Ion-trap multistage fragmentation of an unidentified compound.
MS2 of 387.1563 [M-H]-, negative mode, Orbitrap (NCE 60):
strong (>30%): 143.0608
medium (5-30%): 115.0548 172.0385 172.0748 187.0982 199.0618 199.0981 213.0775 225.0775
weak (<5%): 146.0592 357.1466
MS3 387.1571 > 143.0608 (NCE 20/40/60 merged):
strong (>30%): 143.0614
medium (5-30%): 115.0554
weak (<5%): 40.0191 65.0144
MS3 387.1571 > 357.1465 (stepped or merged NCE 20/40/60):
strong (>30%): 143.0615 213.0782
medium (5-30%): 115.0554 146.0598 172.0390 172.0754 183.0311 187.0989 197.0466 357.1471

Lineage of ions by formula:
C21H19N6O2- -(C12H12N4O2)-> C9H7N2-
C21H19N6O2- -(CH2O)-> C20H17N6O-
Q: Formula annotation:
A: C21H20N6O2
Q: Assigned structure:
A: O=C(Nc1ccc2nc(N3CCOCC3)[nH]c2c1)c1cn[nH]c1-c1ccccc1
